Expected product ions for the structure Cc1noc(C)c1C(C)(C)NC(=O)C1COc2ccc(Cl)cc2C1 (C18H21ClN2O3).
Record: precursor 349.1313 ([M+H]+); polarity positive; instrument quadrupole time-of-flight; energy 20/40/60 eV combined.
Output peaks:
77.0393(0.03) "C6H5+";79.0550(0.02) "C6H7+";80.0502(0.04) "C5H6N+";81.0579(0.04) "C5H7N+";94.0658(0.02) "C6H8N+";96.0814(0.43) "C6H10N+";98.0606(0.02) "C5H8NO+";103.0548(0.03) "C8H7+";138.0919(1.00) "C8H12NO+";139.0313(0.04) "C8H8Cl+";167.0263(0.06) "C9H8ClO+";212.0478(0.02) "C10H11ClNO2+";349.1320(0.54) "C18H22ClN2O3+"
